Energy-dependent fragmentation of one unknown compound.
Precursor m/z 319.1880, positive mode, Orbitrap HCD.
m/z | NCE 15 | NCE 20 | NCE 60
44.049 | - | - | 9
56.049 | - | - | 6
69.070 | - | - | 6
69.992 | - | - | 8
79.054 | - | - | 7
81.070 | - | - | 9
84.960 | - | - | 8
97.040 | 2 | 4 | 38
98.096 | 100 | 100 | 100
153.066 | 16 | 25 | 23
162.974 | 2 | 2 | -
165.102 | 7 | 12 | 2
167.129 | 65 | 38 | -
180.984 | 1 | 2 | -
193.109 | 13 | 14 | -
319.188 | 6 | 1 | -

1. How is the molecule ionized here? [M+H]+
2. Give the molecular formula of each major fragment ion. 193.109 C9H13N4O+; 167.129 C8H15N4+; 153.066 C7H9N2O2+; 98.096 C6H12N+; 97.040 C4H5N2O+
3. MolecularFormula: C15H22N6O2
4. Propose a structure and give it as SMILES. CC(C)c1cc(NC(=O)N2CCC(Cn3ccnn3)CC2)no1
